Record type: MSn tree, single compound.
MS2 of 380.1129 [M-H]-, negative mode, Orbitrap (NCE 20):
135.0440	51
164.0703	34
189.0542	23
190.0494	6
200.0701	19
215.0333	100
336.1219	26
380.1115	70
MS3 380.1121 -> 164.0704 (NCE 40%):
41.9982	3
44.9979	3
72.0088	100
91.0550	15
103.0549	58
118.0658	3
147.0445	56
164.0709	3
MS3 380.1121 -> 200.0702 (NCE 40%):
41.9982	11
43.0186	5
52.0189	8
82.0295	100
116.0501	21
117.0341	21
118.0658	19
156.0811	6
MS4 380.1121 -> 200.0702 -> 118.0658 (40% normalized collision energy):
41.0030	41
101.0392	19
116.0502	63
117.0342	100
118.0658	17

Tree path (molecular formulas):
C21H18NO6- -(C9H8O4)-> C12H10NO2- -(C4H2O2)-> C8H8N-
Formula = C21H19NO6
Class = Organic acids and derivatives > Carboxylic acids and derivatives
Smiles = Cc1c(CC(=O)NC(Cc2ccccc2)C(=O)O)c(=O)oc2cc(O)ccc12
Name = EiM07-28439
